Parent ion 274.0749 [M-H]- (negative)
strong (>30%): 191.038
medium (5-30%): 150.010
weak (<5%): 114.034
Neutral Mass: 275.0825
Formula: C14H14ClN3O
Fragments: 191.038 C10H8ClN2-
Smiles: Cc1nn(-c2ccc(Cl)cc2)cc1C(=O)NC1CC1
Instrument: Bruker timsTOF Pro 2
Collision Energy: 20/40/60 eV combined
Ccs: 169.8
